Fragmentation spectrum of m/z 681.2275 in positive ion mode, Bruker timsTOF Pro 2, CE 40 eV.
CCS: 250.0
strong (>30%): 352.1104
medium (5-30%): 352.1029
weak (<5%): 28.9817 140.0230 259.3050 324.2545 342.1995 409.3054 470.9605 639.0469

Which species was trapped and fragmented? [2M+Na]+. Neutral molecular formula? C17H19N3O2S.
